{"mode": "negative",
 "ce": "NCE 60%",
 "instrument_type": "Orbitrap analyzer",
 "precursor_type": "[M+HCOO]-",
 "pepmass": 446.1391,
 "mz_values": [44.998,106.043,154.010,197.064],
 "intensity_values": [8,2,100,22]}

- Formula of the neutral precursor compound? C20H23N3O4S
- Proposed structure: CC(C)S(=O)(=O)c1ccc(CC(=O)NCc2ccc(-c3ccnn3C)o2)cc1
